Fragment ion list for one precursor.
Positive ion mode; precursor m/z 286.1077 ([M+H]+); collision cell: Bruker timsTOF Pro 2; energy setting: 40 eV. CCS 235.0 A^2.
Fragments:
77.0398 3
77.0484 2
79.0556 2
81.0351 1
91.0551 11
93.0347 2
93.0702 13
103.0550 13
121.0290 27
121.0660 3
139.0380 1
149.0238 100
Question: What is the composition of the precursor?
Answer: C16H16NO4+
Question: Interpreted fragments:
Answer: 149.0238 C8H5O3+; 121.0290 C7H5O2+; 103.0550 C8H7+
Question: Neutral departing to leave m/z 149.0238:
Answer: C8H11NO
Question: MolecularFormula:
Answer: C16H15NO4
Question: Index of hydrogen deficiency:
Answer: 10
Question: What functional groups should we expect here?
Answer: carboxylic acid, amide, benzene ring, pyrrolidine, furan
Question: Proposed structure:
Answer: O=C(O)c1ccc(C(=O)N2CCCC2c2ccco2)cc1
Question: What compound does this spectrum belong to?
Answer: 4-[2-(furan-2-yl)pyrrolidine-1-carbonyl]benzoic acid
